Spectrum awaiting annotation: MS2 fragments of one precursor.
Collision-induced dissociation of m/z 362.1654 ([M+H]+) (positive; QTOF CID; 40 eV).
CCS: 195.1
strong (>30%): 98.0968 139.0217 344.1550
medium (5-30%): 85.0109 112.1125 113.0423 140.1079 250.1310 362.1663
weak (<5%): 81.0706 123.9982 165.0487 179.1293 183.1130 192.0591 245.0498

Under [M+H]+, neutral M equals 362.1654 - 1.0073 = 361.1581 Da.
The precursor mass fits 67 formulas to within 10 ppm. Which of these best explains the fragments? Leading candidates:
C9H25ClFN9OS +1.6 ppm, 81%
C17H23N5O2S +2.4 ppm, 98%
C16H25ClFN3O3 +3.5 ppm, 68%
The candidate C17H23N5O2S wins on explained fragment intensity; error +2.4 ppm, RDBE 9.
Interpreting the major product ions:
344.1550 C17H22N5OS+, loss of water (H2O)
250.1310 C11H16N5O2+, loss of C6H8S
245.0498 C11H9N4OS+, loss of C6H15NO
140.1079 C8H14NO+, loss of C9H10N4OS
139.0217 C7H7OS+, loss of C10H17N5O
113.0423 C6H9S+, loss of C11H15N5O2
112.1125 C7H14N+, loss of C10H10N4O2S
98.0968 C6H12N+, loss of C11H12N4O2S
85.0109 C4H5S+, loss of C13H19N5O2
Q: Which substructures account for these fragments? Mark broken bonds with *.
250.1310 *C(=O)Nc1ncn(CC(=O)N2CCCCCC2)n1
140.1079 *CC(=O)N1CCCCCC1
139.0217 *C(=O)c1ccc(CC)s1
113.0423 *c1ccc(CC)s1
This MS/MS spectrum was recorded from CCc1ccc(C(=O)Nc2ncn(CC(=O)N3CCCCCC3)n2)s1, which has the formula C17H23N5O2S.
